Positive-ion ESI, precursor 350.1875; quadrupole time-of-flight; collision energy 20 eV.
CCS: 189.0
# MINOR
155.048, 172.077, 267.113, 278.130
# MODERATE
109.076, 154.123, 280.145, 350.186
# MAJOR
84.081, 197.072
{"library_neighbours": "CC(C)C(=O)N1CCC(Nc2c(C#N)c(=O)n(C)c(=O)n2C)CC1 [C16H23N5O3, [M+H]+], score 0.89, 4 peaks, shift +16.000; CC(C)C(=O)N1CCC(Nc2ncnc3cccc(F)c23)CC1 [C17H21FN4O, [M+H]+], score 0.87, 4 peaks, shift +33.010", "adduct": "[M+H]+", "formula": "C21H23N3O2", "diagnostic_ions": "84.081 = tetrahydropyridinium (piperidine type)", "name": "2-methyl-1-{2-[5-(naphthalen-2-yl)-1,3,4-oxadiazol-2-yl]piperidin-1-yl}propan-1-one", "smiles": "CC(C)C(=O)N1CCCCC1c1nnc(-c2ccc3ccccc3c2)o1"}
